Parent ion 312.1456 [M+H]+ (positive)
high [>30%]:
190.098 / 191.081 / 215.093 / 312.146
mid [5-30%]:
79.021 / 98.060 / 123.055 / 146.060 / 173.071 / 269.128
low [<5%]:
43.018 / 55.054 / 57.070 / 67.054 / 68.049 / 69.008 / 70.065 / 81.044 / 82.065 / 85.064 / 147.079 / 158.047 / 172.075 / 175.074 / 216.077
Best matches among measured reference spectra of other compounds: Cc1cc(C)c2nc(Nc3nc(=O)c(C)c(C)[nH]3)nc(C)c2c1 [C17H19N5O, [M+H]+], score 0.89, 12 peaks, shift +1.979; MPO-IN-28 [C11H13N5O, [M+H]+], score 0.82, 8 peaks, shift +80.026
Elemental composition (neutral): C16H17N5O2
To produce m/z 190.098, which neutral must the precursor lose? C6H6N2O
Key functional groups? methoxy, benzene ring, pyrimidine
Write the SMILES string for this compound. COc1ccc2c(C)nc(Nc3nc(=O)c(C)c(C)[nH]3)nc2c1
Which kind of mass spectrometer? Orbitrap ID-X
CE: merged NCE 20/60
